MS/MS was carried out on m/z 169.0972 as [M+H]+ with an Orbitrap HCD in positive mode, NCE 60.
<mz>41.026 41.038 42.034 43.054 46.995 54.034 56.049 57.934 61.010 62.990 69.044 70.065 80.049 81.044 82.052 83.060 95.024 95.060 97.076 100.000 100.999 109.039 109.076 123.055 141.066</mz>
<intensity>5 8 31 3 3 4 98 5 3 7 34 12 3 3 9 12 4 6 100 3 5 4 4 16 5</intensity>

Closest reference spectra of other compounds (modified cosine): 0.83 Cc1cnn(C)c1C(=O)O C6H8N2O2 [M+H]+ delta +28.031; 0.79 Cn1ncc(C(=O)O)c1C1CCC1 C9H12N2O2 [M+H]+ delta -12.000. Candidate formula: C8H12N2O2. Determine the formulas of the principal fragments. 123.055 C6H7N2O+; 97.076 C5H9N2+; 95.060 C5H7N2+; 83.060 C4H7N2+; 82.052 C4H6N2+. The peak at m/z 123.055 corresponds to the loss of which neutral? C2H6O. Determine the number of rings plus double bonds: 4. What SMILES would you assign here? CCn1nc(C)c(C(=O)O)c1C.
